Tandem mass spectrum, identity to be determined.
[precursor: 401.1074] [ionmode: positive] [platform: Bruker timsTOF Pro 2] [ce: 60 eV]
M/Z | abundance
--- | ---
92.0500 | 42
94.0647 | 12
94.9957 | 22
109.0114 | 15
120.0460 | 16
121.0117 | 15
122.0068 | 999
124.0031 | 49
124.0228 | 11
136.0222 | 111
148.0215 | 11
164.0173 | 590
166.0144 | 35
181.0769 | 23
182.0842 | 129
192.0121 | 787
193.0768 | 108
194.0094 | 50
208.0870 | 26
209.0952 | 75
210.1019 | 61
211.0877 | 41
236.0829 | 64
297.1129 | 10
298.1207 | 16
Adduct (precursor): [M+H]+. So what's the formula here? C22H16N4O2S. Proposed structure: O=C1CSc2ccc(C(=O)Nc3cccc(-c4nc5ccccc5[nH]4)c3)cc2N1.
